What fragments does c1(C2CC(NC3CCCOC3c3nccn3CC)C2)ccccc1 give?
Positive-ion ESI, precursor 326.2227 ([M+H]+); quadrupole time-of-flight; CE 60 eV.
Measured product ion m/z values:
81.046 377 C4H5N2+, 82.054 403 C4H6N2+, 91.055 999 C7H7+, 109.077 450 C6H9N2+, 110.085 226 C6H10N2+, 115.055 182 C9H7+, 116.063 280 C9H8+, 121.077 108 C7H9N2+,
123.056 159 C6H7N2O+, 123.093 94 C7H11N2+, 129.071 153 C10H9+, 131.086 181 C10H11+, 137.072 96 C7H9N2O+, 149.108 94 C9H13N2+, 151.087 186 C8H11N2O+, 179.119 83 C10H15N2O+
